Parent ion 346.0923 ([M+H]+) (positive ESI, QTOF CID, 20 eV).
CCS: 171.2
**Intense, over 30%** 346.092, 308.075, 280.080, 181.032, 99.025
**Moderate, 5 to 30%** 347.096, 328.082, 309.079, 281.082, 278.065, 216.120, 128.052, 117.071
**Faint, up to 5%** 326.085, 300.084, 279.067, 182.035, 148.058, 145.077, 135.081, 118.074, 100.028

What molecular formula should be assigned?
C15H17F2NO4S
Please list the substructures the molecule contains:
carboxylic acid, sulfonamide, benzene ring, piperidine
Library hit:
1-(2,3-dihydro-1H-indene-5-sulfonyl)-4,4-difluoropiperidine-3-carboxylic acid
Connectivity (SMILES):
O=C(O)C1CN(S(=O)(=O)c2ccc3c(c2)CCC3)CCC1(F)F
